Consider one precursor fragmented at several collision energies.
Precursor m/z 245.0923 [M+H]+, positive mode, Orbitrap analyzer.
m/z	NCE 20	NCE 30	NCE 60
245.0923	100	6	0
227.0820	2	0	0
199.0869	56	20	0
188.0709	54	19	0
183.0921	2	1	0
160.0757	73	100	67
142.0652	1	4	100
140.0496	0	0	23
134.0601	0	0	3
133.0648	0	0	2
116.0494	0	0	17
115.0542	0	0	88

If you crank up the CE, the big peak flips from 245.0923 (C13H13N2O3+) to 142.0652 (C10H8N+).
1. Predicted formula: C13H12N2O3
2. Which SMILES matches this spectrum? C(=O)(O)CNC(=O)c1cc(C)c2ccccc2n1
